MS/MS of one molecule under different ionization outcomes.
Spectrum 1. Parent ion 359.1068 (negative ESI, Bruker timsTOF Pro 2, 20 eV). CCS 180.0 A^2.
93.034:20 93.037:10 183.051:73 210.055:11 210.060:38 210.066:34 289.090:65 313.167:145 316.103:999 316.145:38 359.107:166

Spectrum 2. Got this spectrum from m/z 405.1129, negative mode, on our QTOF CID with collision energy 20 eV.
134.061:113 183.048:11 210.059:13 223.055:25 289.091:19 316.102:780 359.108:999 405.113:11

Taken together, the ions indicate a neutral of 360.1141 from 359.1068 as [M-H]-; 360.1147 from 405.1129 as [M+HCOO]-.
formula: C18H20N2O4S
fragments: from the [M+HCOO]- precursor, 359.108 C18H19N2O4S-, 316.102 C17H18NO3S-, 134.061 C8H8NO-
smiles: CCS(=O)(=O)c1ccc(CNC(=O)NC2COc3ccccc32)cc1
